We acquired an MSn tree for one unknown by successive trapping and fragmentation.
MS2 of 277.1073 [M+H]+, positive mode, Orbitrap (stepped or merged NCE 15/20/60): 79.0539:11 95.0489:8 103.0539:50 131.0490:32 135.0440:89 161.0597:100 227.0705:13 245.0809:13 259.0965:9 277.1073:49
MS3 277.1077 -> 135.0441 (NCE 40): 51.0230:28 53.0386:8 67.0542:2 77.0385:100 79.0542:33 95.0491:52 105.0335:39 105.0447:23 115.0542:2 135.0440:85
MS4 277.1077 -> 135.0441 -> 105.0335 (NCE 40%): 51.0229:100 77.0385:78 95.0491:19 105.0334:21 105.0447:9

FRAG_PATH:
C15H17O5+ -(C7H10O3)-> C8H7O2+ -(CH2O)-> C7H5O+
1. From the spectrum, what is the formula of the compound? C15H16O5
2. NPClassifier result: Shikimates and Phenylpropanoids; Styrylpyrones
3. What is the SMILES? COC1=CC(=O)OC(CCc2ccc3c(c2)OCO3)C1
4. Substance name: Dihydromethysticin
